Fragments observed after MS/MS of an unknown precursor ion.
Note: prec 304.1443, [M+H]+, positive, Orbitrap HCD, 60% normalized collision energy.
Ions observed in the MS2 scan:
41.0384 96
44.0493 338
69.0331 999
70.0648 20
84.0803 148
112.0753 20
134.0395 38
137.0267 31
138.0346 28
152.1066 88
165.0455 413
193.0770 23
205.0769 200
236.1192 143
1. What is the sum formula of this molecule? C16H18FN3O2
2. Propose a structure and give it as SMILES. c1cc2nc(N3CC(CN(C)C(=O)C4CC4)C3)oc2cc1F
